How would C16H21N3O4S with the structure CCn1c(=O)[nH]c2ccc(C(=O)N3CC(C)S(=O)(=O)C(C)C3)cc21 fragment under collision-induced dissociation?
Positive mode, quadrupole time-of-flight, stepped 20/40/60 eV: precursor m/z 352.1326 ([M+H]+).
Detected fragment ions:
strong (>30%): 161.0715 [C9H9N2O+] 189.0666 [C10H9N2O2+]
medium (5-30%): 105.0451 [C6H5N2+] 133.0399 [C7H5N2O+] 146.0482 [C8H6N2O+] 161.0357 [C8H5N2O2+]
weak (<5%): 133.0766 [C8H9N2+]
Ion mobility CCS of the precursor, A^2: 184.7
